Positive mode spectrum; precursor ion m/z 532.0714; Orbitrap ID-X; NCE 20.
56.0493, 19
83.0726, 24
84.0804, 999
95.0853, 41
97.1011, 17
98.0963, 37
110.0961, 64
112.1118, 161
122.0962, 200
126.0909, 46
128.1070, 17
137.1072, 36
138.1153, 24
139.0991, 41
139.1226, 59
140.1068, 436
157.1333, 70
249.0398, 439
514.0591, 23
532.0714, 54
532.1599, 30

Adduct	[M+H]+
Neutral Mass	531.0631
Formula	C21H21F3IN3O2
Fragments	249.0398 C13H6F3NO+; 140.1068 C8H14NO+; 122.0962 C8H12N+; 112.1118 C7H14N+; 84.0804 C5H10N+
Diagnostic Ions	84.0804 = tetrahydropyridinium (piperidine type)
Class	Benzoic acids and derivatives
Smiles	OC1(C2CCCCN2)CN(C(=O)c2ccc(F)c(F)c2Nc2ccc(I)cc2F)C1
Name	Cobimetinib
